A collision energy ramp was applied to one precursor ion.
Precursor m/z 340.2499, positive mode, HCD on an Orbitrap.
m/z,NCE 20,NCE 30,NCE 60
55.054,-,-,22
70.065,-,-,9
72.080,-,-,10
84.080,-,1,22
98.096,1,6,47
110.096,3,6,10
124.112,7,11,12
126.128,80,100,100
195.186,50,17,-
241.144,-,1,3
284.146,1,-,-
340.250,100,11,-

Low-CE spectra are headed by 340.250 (C20H30N5+); high-CE spectra are headed by 126.128 (C8H16N+).
{"adduct": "[M+H]+", "fragments": "195.186 C12H23N2+, 126.128 C8H16N+, 124.112 C8H14N+, 110.096 C7H12N+, 98.096 C6H12N+, 84.080 C5H10N+, 55.054 C4H7+", "formula": "C20H29N5", "smiles": "CCCN1CCC(N2CCCC2c2nc(-c3ccccc3)n[nH]2)CC1", "name": "4-[2-(5-PHENYL-4H-1,2,4-TRIAZOL-3-YL)PYRROLIDIN-1-YL]-1-PROPYLPIPERIDINE"}
